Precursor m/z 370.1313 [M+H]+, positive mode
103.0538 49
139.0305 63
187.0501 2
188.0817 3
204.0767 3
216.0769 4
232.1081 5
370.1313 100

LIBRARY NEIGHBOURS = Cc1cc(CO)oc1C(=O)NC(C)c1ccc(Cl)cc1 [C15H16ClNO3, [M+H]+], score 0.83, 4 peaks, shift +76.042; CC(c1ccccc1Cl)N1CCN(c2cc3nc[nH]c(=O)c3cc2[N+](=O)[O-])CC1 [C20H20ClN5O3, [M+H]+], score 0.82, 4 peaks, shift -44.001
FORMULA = C20H20ClN3O2
FRAGMENTS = 232.1081 C12H14N3O2+, 216.0769 C11H10N3O2+, 139.0305 C8H8Cl+, 103.0538 C8H7+
GROUPS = benzene ring, aryl chloride
SMILES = C(CNc1nccn(-c2ccccc2OCC)c1=O)c1ccc(Cl)cc1
INSTRUMENT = Orbitrap ID-X
COLLISION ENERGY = NCE 20/45/60 merged
